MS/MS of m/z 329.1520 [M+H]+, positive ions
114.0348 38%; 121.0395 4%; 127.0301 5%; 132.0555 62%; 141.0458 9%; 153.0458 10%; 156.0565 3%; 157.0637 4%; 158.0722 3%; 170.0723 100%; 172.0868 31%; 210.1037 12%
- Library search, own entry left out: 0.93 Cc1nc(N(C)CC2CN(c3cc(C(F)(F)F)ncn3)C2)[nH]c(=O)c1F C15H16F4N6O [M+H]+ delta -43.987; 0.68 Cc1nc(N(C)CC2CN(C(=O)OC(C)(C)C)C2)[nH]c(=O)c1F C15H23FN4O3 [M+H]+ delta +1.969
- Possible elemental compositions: C16H17FN6O (-0.2 ppm), C10H25ClN6O2S (-0.3 ppm), C12H22F2N2O6 (+0.4 ppm), C17H25ClO4 (+1.8 ppm), C13H23F3N2O2S (+4.5 ppm); 27 CHNOPSFCl formulas within 5 ppm
- Identify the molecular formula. C16H17FN6O
- Best-matching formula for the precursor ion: C16H18FN6O+
- Structure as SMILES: c1(C#N)ccc(N2CC(CN(C)c3nc(C)c(F)c(=O)[nH]3)C2)nc1
- Instrument: Orbitrap ID-X
- CE: NCE 60
